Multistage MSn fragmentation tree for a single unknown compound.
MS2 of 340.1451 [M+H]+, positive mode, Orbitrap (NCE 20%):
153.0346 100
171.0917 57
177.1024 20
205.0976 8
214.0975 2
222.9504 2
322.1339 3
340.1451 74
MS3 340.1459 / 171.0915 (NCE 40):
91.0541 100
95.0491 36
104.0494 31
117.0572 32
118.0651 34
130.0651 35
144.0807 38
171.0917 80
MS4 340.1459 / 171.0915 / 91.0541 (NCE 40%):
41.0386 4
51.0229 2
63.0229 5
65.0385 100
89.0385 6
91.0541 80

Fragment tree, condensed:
C19H19FN3O2+, minus C8H8FNO2 gives C11H11N2+, minus C4H4N2 gives C7H7+
Formula: C19H18FN3O2
Smiles: c1cc(OC)cc(F)c1C(=O)NCCc1ccn(-c2ccccc2)n1
